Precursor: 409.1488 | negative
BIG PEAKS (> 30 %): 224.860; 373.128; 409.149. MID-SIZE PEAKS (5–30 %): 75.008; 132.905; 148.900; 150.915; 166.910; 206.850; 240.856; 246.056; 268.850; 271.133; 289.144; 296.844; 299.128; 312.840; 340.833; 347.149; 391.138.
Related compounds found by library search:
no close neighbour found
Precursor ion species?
[M-H]-
Suggest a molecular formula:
C20H26O9
What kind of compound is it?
Terpene lactones
NP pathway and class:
Terpenoids / Triterpenoids
Notes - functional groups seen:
lactone; ketone; alcohol
Give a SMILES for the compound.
C12C(O)C(O)C3(C)OCC14C(CC1C(C)=CC(=O)C(O)C12C)OC(=O)C(O)C34O
What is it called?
Bruceine D
Which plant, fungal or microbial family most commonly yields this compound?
Simaroubaceae
MS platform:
Orbitrap ID-X, MSn scans merged into one pseudo-MS2
Collision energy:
stepped or merged NCE 20/30/40/60
